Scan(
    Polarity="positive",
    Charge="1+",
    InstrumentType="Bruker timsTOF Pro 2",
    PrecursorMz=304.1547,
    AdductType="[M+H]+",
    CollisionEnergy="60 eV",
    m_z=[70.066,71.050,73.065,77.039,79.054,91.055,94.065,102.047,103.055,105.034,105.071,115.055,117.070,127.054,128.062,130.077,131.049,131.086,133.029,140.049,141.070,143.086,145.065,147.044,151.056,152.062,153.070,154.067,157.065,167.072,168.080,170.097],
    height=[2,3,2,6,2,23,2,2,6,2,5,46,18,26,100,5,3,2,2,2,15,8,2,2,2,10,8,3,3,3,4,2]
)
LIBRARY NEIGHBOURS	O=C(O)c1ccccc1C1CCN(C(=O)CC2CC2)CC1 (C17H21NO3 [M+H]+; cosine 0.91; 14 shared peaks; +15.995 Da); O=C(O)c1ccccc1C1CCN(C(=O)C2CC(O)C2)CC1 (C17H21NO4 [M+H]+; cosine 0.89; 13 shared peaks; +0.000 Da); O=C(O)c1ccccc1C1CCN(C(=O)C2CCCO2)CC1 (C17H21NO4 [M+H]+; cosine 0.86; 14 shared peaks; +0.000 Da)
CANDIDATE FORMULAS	C10H21N7O2S (-1.1 ppm), C17H21NO4 (+1.2 ppm), C15H23F2NOS (+1.9 ppm), C10H18FN7O3 (+6.3 ppm); 23 CHNOPSFCl formulas within 10 ppm
FORMULA	C17H21NO4
FRAGMENTS	153.070 C12H9+, 152.062 C12H8+, 141.070 C11H9+, 128.062 C10H8+, 127.054 C10H7+, 117.070 C9H9+, 115.055 C9H7+, 91.055 C7H7+
SMILES	COC1(C(=O)N2CCC(c3ccccc3C(=O)O)CC2)CC1
NAME	2-[1-(1-methoxycyclopropanecarbonyl)piperidin-4-yl]benzoic acid
